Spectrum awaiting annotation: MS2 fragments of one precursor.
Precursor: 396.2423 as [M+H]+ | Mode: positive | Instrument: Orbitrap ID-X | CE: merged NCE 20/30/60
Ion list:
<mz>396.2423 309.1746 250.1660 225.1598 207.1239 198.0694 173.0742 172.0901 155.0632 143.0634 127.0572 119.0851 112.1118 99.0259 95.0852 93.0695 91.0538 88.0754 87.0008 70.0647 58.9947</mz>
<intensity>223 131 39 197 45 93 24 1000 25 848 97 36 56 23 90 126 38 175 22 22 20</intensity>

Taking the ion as [M+H]+, the neutral mass is 396.2423 - 1.0073 = 395.2350 Da.
A 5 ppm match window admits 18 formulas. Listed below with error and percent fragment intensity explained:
C14H34ClN9S +1.0 ppm, 91%
C19H33N5O2S -1.2 ppm, 100%
C16H34FN5O3S -4.1 ppm, 92%
C19H30FN5O3 +4.4 ppm, 27%
C17H32F3N5S +5.0 ppm, 77%
Formula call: C19H33N5O2S | -1.2 ppm | RDBE 6
Given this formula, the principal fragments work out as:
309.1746 C15H25N4OS+, loss of morpholine (C4H9NO)
225.1598 C12H21N2O2+, loss of C7H13N3S
172.0901 C7H14N3S+, loss of C12H20N2O2
143.0634 C6H11N2S+, loss of C13H23N3O2
88.0754 C4H10NO+, loss of C15H24N4OS
Annotated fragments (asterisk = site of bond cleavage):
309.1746 *C1(CNC(=O)NCc2nnc(C(C)(C)C)s2)CCCCC1
225.1598 *C(=O)NCC1(N2CCOCC2)CCCCC1
172.0901 *NCc1nnc(C(C)(C)C)s1
143.0634 *c1nnc(C(C)(C)C)s1
Structure: C(NC(=O)NCC1(N2CCOCC2)CCCCC1)c1nnc(C(C)(C)C)s1 (C19H33N5O2S).
